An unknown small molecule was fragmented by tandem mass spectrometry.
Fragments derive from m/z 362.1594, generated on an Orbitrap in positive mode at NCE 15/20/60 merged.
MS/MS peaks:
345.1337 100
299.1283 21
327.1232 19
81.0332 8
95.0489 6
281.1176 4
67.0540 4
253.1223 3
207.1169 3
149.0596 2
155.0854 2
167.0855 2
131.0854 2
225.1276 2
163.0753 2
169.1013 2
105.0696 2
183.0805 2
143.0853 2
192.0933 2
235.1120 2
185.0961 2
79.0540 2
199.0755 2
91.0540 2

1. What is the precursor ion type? [M+NH4]+
2. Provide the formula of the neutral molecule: C19H20O6
3. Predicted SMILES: CC1C(O)C2OC(=O)C3=C2C(CCC3)C12CC(c1ccoc1)OC2=O
4. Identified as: Teucrin A
5. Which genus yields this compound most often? Teucrium
